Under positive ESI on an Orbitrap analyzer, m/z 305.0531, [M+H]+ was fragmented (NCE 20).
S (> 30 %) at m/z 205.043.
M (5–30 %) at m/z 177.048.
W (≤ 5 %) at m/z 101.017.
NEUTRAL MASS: 304.0453
CANDIDATE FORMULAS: C7H11F3N4O4S (+1.7 ppm), C13H12N4OS2 (+1.9 ppm), C12H14ClFN2O2S (+3.2 ppm); 38 CHNOPSFCl formulas within 5 ppm
FORMULA: C13H12N4OS2
FRAGMENTS: 205.043 C10H9N2OS+; 177.048 C9H9N2S+
GROUPS: amide; nitrile; thioether; pyridine; thiazole
SMILES: s1ccnc1NC(=O)CSc1nc(C)cc(C)c1C#N
